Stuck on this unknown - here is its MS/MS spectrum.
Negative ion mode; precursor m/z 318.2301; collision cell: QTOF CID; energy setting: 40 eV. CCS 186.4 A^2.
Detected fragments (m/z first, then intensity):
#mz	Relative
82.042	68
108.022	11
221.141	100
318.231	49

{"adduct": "[M-H]-", "formula": "C17H29N5O", "smiles": "CC1CC(C(=O)Nc2ccn(C3CCN(C)CC3)n2)CCN1C"}
